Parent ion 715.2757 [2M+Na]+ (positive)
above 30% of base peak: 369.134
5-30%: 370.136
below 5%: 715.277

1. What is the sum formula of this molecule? C20H18N4O2
2. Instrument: Bruker timsTOF Pro 2
3. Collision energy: 20/40/60 eV combined
4. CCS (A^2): 271.7
